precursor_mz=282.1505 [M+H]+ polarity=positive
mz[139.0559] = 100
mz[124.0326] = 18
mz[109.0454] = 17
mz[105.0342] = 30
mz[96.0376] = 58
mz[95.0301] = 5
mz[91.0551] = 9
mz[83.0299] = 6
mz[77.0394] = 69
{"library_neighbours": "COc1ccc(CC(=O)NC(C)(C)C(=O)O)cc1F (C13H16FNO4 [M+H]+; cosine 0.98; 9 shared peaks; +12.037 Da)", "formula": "C15H20FNO3", "fragments": "139.0559 C8H8FO+; 124.0326 C7H5FO+; 109.0454 C7H6F+; 96.0376 C6H5F+; 95.0301 C6H4F+; 83.0299 C5H4F+", "diagnostic_ions": "109.0454 = fluorobenzyl", "rdbe": "6", "smiles": "COc1ccc(CNC(=O)C2CCCOC2C)cc1F", "instrument": "Bruker timsTOF Pro 2", "collision_energy": "60 eV", "ccs": "168.1"}
